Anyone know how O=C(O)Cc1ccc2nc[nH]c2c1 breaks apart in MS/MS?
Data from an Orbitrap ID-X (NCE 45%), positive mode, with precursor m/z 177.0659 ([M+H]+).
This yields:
[86.004, 3]; [131.061, 81] = C8H7N2+; [132.068, 100] = C8H8N2+; [133.076, 6] = C8H9N2+; [159.055, 8] = C9H7N2O+; [177.066, 30] = C9H9N2O2+
